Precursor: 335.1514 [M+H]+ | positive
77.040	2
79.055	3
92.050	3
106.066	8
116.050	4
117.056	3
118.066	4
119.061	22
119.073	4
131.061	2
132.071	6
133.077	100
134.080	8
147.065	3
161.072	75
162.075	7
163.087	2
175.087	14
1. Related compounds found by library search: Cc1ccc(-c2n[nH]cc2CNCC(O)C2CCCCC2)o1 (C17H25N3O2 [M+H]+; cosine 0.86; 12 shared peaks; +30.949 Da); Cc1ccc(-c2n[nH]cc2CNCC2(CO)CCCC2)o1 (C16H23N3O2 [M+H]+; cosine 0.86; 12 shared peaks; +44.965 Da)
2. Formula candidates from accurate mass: C12H24F2O8 (+0.6 ppm), C19H18N4O2 (+3.4 ppm), C16H22ClF3N2 (+5.3 ppm), C16H22N4O2S (-6.7 ppm); 55 CHNOPSFCl formulas within 10 ppm
3. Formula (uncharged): C19H18N4O2
4. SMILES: c1ccc2c(c1)ncn2CCC(=O)Nc1ccc2c(c1)CCC(=O)N2
5. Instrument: Bruker timsTOF Pro 2
6. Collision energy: 60 eV
7. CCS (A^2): 189.6
